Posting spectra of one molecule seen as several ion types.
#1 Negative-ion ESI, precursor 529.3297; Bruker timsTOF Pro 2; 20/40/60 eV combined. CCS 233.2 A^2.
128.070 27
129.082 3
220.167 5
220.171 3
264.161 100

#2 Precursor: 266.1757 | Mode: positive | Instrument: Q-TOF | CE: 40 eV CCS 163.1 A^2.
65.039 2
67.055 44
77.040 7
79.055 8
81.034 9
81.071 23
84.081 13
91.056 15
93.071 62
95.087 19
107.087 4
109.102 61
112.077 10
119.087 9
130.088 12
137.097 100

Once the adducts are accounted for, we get 265.1685 from 529.3297 as [2M-H]-, 265.1684 from 266.1757 as [M+H]+.
Q: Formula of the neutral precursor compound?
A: C15H23NO3
Q: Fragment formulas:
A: from the [2M-H]- precursor, 264.161 C15H22NO3-
Q: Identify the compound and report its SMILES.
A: CC1CCC(=CC(=O)N2CCCC(C(=O)O)C2)CC1
